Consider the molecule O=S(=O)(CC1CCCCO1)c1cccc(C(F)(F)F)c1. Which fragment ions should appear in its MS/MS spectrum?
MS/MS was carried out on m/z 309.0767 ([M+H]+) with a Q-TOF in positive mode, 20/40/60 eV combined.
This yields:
81.0699 100 C6H9+
79.0542 39 C6H7+
309.0770 16 C13H16F3O3S+
211.0039 11 C7H6F3O2S+
192.9934 8 C7H4F3OS+
77.0386 8 C6H5+
99.0806 5 C6H11O+
279.0664 4 C12H14F3O2S+
Collision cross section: 163.9
